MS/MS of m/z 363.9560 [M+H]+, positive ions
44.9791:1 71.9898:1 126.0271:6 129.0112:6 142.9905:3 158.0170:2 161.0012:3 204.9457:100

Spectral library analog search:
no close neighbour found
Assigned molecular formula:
C11H8BrF2N3O2S
Annotated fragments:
204.9457 C7H4BrF2+, 129.0112 C4H5N2OS+, 126.0271 C7H4F2+
What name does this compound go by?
5-Amino-3-((4-bromo-2,6-difluorobenzyl)oxy)isothiazole-4-carboxamide
Assigned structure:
NC(=O)c1c(OCc2c(F)cc(Br)cc2F)nsc1N
Which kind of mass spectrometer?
Orbitrap ID-X
Which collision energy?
60% (normalized)
